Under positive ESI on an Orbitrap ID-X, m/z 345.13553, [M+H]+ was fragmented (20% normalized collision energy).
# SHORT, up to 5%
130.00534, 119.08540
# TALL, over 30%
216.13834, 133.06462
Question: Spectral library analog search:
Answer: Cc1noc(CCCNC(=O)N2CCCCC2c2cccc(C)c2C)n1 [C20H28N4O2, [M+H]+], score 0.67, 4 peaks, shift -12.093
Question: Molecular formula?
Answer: C19H21ClN2O2
Question: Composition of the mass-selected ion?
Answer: C19H22ClN2O2+
Question: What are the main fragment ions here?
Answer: 216.13834 C14H18NO+; 133.06462 C9H9O+
Question: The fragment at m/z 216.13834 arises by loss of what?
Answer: C5H4ClNO
Question: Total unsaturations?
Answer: 10
Question: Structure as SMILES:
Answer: Cc1ccc(C(=O)N2CCC(Oc3ncccc3Cl)CC2)cc1C
